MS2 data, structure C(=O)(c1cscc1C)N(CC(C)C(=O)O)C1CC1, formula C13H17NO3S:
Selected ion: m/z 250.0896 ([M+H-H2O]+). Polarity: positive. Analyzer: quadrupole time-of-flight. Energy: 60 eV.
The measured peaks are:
strong (>30%): 97.0108 [C5H5S+] 125.0061 [C6H5OS+]
medium (5-30%): 68.9793
Ion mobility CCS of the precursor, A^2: 149.8
